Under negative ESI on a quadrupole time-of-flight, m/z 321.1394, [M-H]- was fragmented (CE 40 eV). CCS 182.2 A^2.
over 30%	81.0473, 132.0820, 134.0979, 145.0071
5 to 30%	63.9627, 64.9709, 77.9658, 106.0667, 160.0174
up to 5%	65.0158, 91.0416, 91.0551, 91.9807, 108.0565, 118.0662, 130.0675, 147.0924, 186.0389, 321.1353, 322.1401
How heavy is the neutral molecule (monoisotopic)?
322.1463
Elemental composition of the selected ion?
C15H21N4O2S-
Annotated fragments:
145.0071 C4H5N2O2S-, 134.0979 C9H12N-, 81.0473 C4H5N2-
Fragment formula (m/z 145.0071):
C4H5N2O2S-
What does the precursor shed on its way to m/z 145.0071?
C11H16N2
What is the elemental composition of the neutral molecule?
C15H22N4O2S
Hydrogen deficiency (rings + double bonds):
7
Notes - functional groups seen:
aniline nitrogen, sulfonamide, benzene ring, pyrazole
Write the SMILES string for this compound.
CCN(CCNS(=O)(=O)c1cnn(C)c1)c1cccc(C)c1
